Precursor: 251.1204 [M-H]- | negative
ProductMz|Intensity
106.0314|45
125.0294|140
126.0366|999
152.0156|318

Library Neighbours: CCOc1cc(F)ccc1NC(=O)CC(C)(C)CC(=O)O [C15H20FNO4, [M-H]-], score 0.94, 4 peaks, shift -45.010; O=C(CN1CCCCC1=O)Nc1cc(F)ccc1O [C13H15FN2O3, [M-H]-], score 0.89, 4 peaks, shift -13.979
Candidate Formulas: C13H17FN2O2 (+1.1 ppm), C15H21ClO (-1.7 ppm), C12H22ClFO2 (-6.2 ppm), C6H14F2N8O (+7.2 ppm), C8H20N4O3S (+8.2 ppm); 12 CHNOPSFCl formulas within 10 ppm
Formula: C13H17FN2O2
Smiles: c1cc2nc(NCC(C)(O)C(C)C)oc2cc1F
Instrument: Bruker timsTOF Pro 2
Collision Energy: 20/40/60 eV combined
Ccs: 159.4
